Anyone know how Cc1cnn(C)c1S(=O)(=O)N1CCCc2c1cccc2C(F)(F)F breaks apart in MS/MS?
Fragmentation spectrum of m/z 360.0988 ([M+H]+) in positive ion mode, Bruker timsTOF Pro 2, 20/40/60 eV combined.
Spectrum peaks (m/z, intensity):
360.0995 <100>;
200.0686 <32>;
97.0765 <31>;
161.0390 <25>;
201.0754 <17>;
180.0628 <14>;
131.0735 <9>;
296.1364 <8>;
130.0659 <8>;
96.0688 <7>;
95.0605 <4>;
268.1063 <4>;
81.0448 <3>;
185.0442 <2>
CCS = 170.4
